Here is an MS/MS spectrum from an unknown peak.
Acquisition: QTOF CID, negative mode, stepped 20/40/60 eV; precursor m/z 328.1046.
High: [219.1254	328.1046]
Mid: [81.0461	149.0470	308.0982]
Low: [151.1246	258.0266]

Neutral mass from [M-H]-: 328.1046 + 1.0073 = 329.1119 Da.
formula_candidates=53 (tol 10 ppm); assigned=C13H17F2N5OS; error=-0.9 ppm; rdbe=7
Explained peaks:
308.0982 C13H15FN5OS-, loss of hydrogen fluoride (FH)
81.0461 C4H5N2-, loss of C9H11F2N3OS
Likely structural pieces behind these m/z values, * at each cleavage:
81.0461 *c1cc(C)n(*)n1
We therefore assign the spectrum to CCC(CC)n1nc(C(=O)Nc2nnc(C(F)F)s2)cc1C, a compound of formula C13H17F2N5OS.
